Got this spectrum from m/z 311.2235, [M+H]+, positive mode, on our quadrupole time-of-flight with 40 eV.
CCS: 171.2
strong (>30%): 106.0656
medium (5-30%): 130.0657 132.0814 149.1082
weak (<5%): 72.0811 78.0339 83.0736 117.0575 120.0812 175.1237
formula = C19H26N4
smiles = C1(c2cccnc2)C(CN(C)C(C)c2ccccn2)CCN1C
name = methyl({[(2R,3S)-1-methyl-2-(pyridin-3-yl)pyrrolidin-3-yl]methyl})[1-(pyridin-2-yl)ethyl]amine
